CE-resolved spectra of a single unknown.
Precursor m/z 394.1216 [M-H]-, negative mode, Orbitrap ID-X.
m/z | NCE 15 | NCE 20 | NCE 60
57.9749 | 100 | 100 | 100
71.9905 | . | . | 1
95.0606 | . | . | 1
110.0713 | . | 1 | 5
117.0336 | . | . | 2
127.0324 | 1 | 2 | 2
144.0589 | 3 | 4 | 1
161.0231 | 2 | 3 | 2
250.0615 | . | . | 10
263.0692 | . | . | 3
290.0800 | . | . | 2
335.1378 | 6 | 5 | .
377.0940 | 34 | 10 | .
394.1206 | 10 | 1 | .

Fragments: 377.0940 C21H17N2O3S-; 57.9749 CNS-
Formula: C21H21N3O3S
Smiles: CCC(CC(c1ccccc1)c1c(O)c2ccccc2oc1=O)=NNC(N)=S
